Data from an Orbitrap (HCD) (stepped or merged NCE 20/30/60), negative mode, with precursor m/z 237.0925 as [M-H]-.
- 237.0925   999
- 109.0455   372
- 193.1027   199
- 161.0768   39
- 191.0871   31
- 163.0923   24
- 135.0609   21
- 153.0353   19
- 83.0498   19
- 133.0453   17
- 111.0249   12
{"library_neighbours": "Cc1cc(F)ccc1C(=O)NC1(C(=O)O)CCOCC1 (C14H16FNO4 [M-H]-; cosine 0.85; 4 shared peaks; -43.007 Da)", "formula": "C13H15FO3", "neutral_losses": "CO2 (carbon dioxide) to 193.1027, CH2O2 (formic acid (or H2O + CO)) to 191.0871", "name": "2-[(4-fluorophenyl)methyl]oxane-2-carboxylic acid", "smiles": "O=C(O)C1(Cc2ccc(F)cc2)CCCCO1"}
